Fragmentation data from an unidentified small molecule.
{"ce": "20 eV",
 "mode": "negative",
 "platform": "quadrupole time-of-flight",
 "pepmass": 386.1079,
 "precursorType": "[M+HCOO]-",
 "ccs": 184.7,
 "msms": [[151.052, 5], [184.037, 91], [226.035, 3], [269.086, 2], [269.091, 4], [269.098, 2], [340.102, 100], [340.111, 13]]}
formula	C14H14F3N5O2
smiles	NC(=O)CCCNC(=O)c1cn(-c2ccccc2C(F)(F)F)nn1
